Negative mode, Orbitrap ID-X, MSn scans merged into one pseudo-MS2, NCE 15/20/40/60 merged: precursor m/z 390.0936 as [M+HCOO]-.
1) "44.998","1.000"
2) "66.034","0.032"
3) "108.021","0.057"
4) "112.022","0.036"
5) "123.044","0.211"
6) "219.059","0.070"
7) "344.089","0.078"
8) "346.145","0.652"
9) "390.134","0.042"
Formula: C17H19N3OS2
Fragments: 344.089 C17H18N3OS2-; 219.059 C11H11N2OS-; 112.022 C5H6NS-; 66.034 C4H4N-
Smiles: Cc1csc(CCNC(=O)CC(c2ccsc2)n2cccc2)n1
Name: EiM08-39271
